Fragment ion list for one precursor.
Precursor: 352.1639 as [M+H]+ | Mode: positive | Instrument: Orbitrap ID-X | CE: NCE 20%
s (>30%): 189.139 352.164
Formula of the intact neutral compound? C18H20F3N3O. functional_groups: tertiary amine; pyridine; piperidine; trifluoromethyl. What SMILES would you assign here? FC(F)(F)c1cccc(OCC2CCN(Cc3ccccn3)CC2)n1.
